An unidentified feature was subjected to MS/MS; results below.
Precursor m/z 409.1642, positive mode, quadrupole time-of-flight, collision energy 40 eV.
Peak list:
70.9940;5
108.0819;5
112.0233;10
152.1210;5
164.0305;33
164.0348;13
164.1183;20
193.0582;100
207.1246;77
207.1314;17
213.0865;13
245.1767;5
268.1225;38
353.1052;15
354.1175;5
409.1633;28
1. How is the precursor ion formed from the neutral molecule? [M+Na]+
2. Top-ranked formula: C20H23FN4O3
3. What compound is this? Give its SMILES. CC1(C)CN(C(=O)CN2CCOCC2=O)C1c1nccn1-c1ccc(F)cc1
